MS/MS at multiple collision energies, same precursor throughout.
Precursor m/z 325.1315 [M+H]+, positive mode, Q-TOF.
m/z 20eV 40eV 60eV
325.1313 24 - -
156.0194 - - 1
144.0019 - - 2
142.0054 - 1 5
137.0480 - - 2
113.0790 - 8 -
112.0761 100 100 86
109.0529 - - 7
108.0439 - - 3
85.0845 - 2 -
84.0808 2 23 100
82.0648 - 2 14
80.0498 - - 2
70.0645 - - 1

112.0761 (C6H10NO+) dominates at low energy and 84.0808 (C5H10N+) at high energy.
What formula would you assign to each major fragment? 112.0761 C6H10NO+; 84.0808 C5H10N+; 82.0648 C5H8N+
Candidate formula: C16H21ClN2O3
Identify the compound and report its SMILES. C(=O)(Nc1ccc(OC(C)C)cc1Cl)C1CCCC(=O)N1C
